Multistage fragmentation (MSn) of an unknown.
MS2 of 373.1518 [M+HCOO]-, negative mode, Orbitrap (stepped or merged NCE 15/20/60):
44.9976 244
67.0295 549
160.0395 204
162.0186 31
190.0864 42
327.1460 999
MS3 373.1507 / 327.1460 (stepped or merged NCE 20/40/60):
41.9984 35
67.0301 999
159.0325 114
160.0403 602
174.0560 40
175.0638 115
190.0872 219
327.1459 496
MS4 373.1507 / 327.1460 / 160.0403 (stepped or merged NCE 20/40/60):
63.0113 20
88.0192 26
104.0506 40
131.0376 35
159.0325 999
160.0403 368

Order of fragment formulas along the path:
C18H21N4O5-, minus CH2O2 gives C17H19N4O3-
Q: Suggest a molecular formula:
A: C17H20N4O3
Q: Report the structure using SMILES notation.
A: C(CNC(=O)c1cc2c(OC)ccc(OC)c2n1C)n1ccnc1
Q: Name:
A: N-[2-(1H-imidazol-1-yl)ethyl]-4,7-dimethoxy-1-methyl-1H-indole-2-carboxamide
